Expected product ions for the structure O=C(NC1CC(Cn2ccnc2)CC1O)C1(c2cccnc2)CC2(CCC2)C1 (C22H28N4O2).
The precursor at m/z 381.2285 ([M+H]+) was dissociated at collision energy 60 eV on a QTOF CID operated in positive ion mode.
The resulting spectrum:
(69.045, 17) C3H5N2+; (77.038, 19) C6H5+; (79.054, 23) C6H7+; (92.049, 73) C6H6N+; (93.057, 27) C6H7N+; (104.049, 49) C7H6N+; (106.064, 25) C7H8N+; (117.057, 25) C8H7N+; (120.044, 21) C7H6NO+; (130.065, 100) C9H8N+; (143.072, 52) C10H9N+; (144.081, 70) C10H10N+; (149.071, 53) C8H9N2O+; (156.081, 26) C11H10N+; (157.088, 36) C11H11N+; (172.112, 72) C12H14N+
